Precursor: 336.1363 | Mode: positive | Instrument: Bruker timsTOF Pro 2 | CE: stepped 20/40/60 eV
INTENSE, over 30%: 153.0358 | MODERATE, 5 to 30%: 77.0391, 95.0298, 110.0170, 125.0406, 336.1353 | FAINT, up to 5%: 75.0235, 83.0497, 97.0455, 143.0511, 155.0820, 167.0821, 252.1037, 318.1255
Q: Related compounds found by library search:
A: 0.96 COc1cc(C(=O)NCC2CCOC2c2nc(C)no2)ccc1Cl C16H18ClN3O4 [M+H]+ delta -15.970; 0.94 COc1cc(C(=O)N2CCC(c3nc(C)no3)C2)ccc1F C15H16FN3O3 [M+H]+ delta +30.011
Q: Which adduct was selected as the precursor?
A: [M+H]+
Q: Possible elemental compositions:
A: C16H18FN3O4 (+2.7 ppm), C8H23ClFN7O2S (-4.9 ppm), C16H19ClFN5 (-6.8 ppm), C9H23FN3O7P (+9.7 ppm); 60 CHNOPSFCl formulas within 10 ppm
Q: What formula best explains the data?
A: C16H18FN3O4
Q: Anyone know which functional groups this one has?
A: amide, methoxy, benzene ring, aryl fluoride
Q: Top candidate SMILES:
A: COc1cc(C(=O)NCC2CCOC2c2nc(C)no2)ccc1F
